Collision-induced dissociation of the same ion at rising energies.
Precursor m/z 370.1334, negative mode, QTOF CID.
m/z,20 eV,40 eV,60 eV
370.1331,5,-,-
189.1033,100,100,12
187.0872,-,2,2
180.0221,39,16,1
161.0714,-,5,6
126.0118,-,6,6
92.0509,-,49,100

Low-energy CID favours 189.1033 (C11H13N2O-), whereas high-energy CID favours 92.0509 (C6H6N-).
Question: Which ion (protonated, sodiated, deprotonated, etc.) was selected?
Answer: [M-H]-
Question: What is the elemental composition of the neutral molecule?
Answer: C20H22ClN3O2
Question: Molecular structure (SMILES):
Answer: O=C(CCN1CCCC1C(=O)Nc1ccccc1)Nc1cccc(Cl)c1
